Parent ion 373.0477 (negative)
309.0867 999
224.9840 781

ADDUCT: [M-H]-
FORMULA: C15H13F3N2O4S
PRECURSOR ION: C15H12F3N2O4S-
FRAGMENTS: 224.9840 C7H4F3O3S-
GROUPS: amide; aniline nitrogen; sulfonamide; benzene ring; trifluoromethyl
SMILES: CN(c1ccccc1C(N)=O)S(=O)(=O)c1ccc(OC(F)(F)F)cc1
INSTRUMENT: Bruker timsTOF Pro 2
COLLISION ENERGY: 20 eV
CCS: 173.6
